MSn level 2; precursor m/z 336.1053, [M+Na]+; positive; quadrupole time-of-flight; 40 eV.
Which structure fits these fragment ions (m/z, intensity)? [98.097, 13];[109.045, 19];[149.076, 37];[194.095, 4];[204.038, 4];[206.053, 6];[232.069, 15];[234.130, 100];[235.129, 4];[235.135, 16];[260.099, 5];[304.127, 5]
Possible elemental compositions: C11H19F3N3O2P (-2.0 ppm), C15H20FNO3S (+4.1 ppm), C10H18F3N5OS (-7.5 ppm), C10H15N7O5 (+8.3 ppm); 37 CHNOPSFCl formulas within 10 ppm
Formula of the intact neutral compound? C15H20FNO3S
Write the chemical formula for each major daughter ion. 234.130 C14H17FNO+, 109.045 C7H6F+, 98.097 C6H12N+
What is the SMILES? CC(CS(C)(=O)=O)N(C(=O)Cc1cccc(F)c1)C1CC1
